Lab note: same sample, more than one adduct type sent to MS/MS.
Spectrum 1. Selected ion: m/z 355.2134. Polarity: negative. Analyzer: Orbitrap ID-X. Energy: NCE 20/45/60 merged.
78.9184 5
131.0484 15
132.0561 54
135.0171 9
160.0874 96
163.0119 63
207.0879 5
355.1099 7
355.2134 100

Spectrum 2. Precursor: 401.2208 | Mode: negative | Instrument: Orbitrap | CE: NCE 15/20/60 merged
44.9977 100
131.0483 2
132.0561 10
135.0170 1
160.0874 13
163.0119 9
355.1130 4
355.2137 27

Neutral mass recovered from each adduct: 356.2207 from 355.2134 as [M-H]-, 356.2226 from 401.2208 as [M+HCOO]-.
- State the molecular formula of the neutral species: C20H28N4O2
- Main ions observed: from the [M-H]- precursor, 160.0874 C9H10N3-, 132.0561 C7H6N3-, 131.0484 C7H5N3-
- What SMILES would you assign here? CCn1ncc2cc(C(=O)NC3CCC4(CCOCC4)CC3)c(C)nc21
